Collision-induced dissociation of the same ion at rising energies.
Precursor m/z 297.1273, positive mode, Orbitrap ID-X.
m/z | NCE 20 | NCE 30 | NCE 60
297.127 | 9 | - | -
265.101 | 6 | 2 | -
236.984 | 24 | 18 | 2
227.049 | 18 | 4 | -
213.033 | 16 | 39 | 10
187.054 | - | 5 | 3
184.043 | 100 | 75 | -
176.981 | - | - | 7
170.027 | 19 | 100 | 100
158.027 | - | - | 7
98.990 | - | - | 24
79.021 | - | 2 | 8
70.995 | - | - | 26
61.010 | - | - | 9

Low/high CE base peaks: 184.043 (C8H10NO2S+) / 170.027 (C7H8NO2S+).
ADDUCT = [M+H]+
FRAGMENTS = 227.049 C9H11N2O3S+; 213.033 C8H9N2O3S+; 184.043 C8H10NO2S+; 170.027 C7H8NO2S+
FORMULA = C14H20N2O3S
SMILES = COC(=O)c1nc(CCNC(=O)C(C)C2CC2)sc1C
NAME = methyl 2-[2-(2-cyclopropylpropanamido)ethyl]-5-methyl-1,3-thiazole-4-carboxylate
